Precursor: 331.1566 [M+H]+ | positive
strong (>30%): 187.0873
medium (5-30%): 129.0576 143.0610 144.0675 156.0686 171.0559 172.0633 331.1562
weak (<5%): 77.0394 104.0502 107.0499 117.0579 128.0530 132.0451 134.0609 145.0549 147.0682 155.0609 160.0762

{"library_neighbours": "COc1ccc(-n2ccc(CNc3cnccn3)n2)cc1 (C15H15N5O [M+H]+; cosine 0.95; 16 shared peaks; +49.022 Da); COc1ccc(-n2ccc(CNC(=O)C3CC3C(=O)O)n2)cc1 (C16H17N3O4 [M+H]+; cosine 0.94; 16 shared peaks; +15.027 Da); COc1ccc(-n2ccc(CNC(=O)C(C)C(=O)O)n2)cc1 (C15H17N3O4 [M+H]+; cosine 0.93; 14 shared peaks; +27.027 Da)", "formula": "C20H18N4O", "smiles": "COc1ccc(-n2ccc(CNc3ccc4ccccc4n3)n2)cc1", "instrument": "Bruker timsTOF Pro 2", "collision_energy": "stepped 20/40/60 eV", "ccs": "177.9"}
